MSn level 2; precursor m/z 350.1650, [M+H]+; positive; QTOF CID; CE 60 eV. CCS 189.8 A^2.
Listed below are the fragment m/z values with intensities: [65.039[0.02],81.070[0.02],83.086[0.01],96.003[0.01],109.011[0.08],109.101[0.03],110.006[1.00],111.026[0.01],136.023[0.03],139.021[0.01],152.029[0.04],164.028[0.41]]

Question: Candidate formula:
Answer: C16H23N5O2S
Question: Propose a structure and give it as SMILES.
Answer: O=C(NCc1nc(-c2cccs2)n[nH]1)NC(CO)C1CCCCC1
